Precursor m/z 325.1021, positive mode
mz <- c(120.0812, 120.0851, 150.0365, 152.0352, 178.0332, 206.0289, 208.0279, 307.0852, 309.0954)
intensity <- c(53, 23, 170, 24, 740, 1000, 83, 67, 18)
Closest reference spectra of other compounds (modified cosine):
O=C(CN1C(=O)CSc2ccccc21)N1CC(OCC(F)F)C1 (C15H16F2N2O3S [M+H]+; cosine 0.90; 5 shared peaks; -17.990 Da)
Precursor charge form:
[M+H]+
State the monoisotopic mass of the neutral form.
324.0944
Formulas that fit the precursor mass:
C15H17FN2O3S (+1.3 ppm), C15H15ClF2N4 (-1.6 ppm), C10H18ClFN6OS (+4.0 ppm), C9H20Cl2F2N4O2 (+5.2 ppm), C9H17ClF4N4O2 (-8.6 ppm); 74 CHNOPSFCl formulas within 10 ppm
Composition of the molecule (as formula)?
C15H17FN2O3S
What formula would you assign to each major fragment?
150.0365 C8H8NS+, 120.0812 C8H10N+
Q: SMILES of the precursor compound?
O=C1CSc2ccccc2N1CC(=O)N1CC(F)CC1CO
Instrument:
Bruker timsTOF Pro 2
Energy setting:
20 eV
Collision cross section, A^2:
169.1
